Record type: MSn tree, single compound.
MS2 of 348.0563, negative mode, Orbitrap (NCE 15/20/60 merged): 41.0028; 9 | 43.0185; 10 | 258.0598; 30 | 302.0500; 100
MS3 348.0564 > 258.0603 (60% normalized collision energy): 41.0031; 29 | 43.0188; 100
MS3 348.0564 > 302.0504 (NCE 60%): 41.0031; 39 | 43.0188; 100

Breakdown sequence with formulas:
C13H15FNO7S- -(C2H2O4)-> C11H13FNO3S-
C13H15FNO7S- -(CH2O2)-> C12H13FNO5S-
adduct	[M+HCOO]-
formula	C12H14FNO5S
smiles	Cc1cccc(S(=O)(=O)N2CCOC(C(=O)O)C2)c1F
